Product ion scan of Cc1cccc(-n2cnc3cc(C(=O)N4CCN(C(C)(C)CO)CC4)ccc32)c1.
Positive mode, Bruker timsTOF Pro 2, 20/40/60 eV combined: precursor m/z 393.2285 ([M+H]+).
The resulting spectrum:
**> 30 %** 235.088 393.230
**5–30 %** 180.082 192.069 207.092 321.172
